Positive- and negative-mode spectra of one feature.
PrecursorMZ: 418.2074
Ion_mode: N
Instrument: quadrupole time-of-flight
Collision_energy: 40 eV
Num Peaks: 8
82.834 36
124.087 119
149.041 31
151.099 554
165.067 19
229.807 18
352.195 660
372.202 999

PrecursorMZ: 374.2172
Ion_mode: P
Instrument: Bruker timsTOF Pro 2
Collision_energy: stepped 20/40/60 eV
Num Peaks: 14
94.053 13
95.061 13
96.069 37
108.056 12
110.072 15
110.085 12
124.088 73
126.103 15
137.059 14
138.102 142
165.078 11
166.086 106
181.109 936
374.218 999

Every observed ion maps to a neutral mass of 373.2092 from 418.2074 as [M+HCOO]-, 373.2099 from 374.2172 as [M+H]+.
Q: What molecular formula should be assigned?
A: C17H26F3N5O
Q: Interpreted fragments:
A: from the [M+H]+ precursor, 181.109 C8H13N4O+, 166.086 C7H11F3N+, 138.102 C7H12N3+
Q: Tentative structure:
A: CN(C)c1ncc(CNC(=O)N2CCC(C(F)(F)F)C3(CCC3)C2)n1C
